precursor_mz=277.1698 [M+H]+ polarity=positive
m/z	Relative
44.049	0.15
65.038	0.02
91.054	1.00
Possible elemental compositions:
C11H21F5N2 (+0.1 ppm), C19H20N2 (-0.5 ppm), C11H24N4O2S (+1.9 ppm), C6H19F3N8O (-3.1 ppm), C16H21FN2O (-4.6 ppm); 6 CHNOPSFCl formulas within 5 ppm
Formula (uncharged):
C19H20N2
Which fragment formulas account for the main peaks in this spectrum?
91.054 C7H7+; 44.049 C2H6N+
What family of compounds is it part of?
Organoheterocyclic compounds > Indoles and derivatives > N-alkylindoles
What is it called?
Mebhydrolin
Which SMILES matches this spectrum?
c1cccc(Cn2c3c(c4ccccc42)CN(C)CC3)c1
Instrument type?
Orbitrap ID-X
CE:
60% (normalized)
